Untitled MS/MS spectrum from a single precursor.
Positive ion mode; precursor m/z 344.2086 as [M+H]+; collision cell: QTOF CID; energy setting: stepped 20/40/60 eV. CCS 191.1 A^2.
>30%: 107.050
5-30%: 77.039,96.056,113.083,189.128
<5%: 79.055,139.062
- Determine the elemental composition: C18H25N5O2
- What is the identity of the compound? 1-{[4-(cyclohexyloxy)phenyl]methyl}-3-[1-(1H-1,2,4-triazol-3-yl)ethyl]urea
- Putative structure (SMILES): CC(NC(=O)NCc1ccc(OC2CCCCC2)cc1)c1nc[nH]n1
